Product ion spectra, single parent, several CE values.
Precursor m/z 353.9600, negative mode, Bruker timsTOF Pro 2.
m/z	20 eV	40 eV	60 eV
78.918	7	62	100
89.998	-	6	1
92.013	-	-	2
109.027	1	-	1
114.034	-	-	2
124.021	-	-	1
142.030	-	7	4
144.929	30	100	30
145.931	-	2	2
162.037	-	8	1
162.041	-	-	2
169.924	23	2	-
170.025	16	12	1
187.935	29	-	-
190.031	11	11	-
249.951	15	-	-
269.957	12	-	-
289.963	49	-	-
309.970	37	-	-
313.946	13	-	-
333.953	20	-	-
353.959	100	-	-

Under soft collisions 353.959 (C11H8BrF3NO4-) leads; under hard collisions 78.918 (Br-) leads.
Precursor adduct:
[M-H]-
Elemental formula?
C11H9BrF3NO4
In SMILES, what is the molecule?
O=C(O)C1CN(C(=O)c2occc2Br)CC1C(F)(F)F
Proposed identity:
(3S,4S)-1-(3-bromofuran-2-carbonyl)-4-(trifluoromethyl)pyrrolidine-3-carboxylic acid
